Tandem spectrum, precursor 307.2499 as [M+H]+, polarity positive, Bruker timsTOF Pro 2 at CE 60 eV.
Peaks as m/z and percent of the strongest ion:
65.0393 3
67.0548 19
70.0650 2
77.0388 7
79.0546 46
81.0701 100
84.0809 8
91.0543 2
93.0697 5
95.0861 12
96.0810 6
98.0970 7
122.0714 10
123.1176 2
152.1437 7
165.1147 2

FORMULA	C17H30N4O
SMILES	COCCC1(CN2CCC(n3cncn3)CC2)CCCCC1
